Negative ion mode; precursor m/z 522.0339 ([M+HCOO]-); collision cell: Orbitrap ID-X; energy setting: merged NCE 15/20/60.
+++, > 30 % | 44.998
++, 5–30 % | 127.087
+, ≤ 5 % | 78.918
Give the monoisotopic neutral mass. 477.0358
State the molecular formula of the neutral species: C20H20BrN3O4S
Precursor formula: C21H21BrN3O6S-
So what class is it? Organoheterocyclic compounds > Benzothiazines
Which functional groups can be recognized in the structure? amide; aniline nitrogen; sulfonamide; benzene ring; piperidine; aryl bromide
Structure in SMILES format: NC(=O)C1CCN(C(=O)CN2c3ccc(Br)cc3-c3ccccc3S2(=O)=O)CC1
Identify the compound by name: 1-[(9-BROMO-5,5-DIOXIDO-6H-DIBENZO[C,E][1,2]THIAZIN-6-YL)ACETYL]-4-PIPERIDINECARBOXAMIDE
